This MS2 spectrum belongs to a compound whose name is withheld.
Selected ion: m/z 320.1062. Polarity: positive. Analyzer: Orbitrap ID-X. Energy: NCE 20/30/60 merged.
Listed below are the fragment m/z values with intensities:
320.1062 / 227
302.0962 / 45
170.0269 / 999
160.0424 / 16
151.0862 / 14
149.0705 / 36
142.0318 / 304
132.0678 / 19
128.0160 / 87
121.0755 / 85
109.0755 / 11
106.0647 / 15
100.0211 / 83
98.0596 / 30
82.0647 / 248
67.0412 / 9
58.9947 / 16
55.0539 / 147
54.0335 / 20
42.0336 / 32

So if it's [M+H]+, the molecule itself is 320.1062 - 1.0073 = 319.0989 Da.
How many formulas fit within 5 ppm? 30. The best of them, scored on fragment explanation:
C15H17N3O3S -0.4 ppm, 100%
C10H18ClN7OS +2.2 ppm, 97%
C9H18N7O2PS +2.8 ppm, 98%
C12H18FN3O4S -4.0 ppm, 100%
Coverage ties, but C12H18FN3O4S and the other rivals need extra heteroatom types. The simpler C15H17N3O3S is right (-0.4 ppm; RDBE 9).
Given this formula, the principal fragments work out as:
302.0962 C15H16N3O2S+, loss of water (H2O)
170.0269 C7H8NO2S+, loss of C8H10N2O
149.0705 C8H9N2O+, loss of C7H9NO2S
142.0318 C6H8NOS+, loss of C9H10N2O2
128.0160 C5H6NOS+, loss of C10H12N2O2
121.0755 C7H9N2+, loss of C8H9NO3S
100.0211 C4H6NS+, loss of C11H12N2O3
98.0596 C5H8NO+, loss of C10H10N2O2S
42.0336 C2H4N+, loss of C13H14N2O3S
Interpreted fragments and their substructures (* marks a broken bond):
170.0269 *C(=O)CSc1nc(C)c(C)o1
149.0705 *Nc1ccc(NC(C)=O)cc1
142.0318 *CSc1nc(C)c(C)o1
128.0160 *Sc1nc(C)c(C)o1
Name: N-[4-(acetylamino)phenyl]-2-[(4,5-dimethyl-1,3-oxazol-2-yl)sulfanyl]acetamide; Formula: C15H17N3O3S; SMILES: CC(=O)Nc1ccc(NC(=O)CSc2nc(C)c(C)o2)cc1
